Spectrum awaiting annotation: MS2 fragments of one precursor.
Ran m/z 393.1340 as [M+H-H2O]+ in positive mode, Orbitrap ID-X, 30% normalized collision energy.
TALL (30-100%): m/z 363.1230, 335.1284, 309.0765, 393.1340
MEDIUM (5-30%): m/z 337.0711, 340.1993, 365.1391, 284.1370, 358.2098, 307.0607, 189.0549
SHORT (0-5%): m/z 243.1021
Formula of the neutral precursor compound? C23H22O7
Give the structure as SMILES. COc1ccc2c(c1CC=C(C)C)OC1COc3cc4c(cc3C1(O)C2=O)OCO4
Name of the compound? Usararotenoid C
